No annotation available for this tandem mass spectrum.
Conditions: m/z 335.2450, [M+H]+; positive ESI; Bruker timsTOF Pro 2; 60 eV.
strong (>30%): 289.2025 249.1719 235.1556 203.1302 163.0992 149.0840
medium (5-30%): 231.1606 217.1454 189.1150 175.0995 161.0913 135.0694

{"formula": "C18H30N4O2", "name": "1-(1-{6-[3-(1-hydroxyethyl)piperidin-1-yl]pyrimidin-4-yl}piperidin-3-yl)ethan-1-ol", "smiles": "CC(O)C1CCCN(c2cc(N3CCCC(C(C)O)C3)ncn2)C1"}
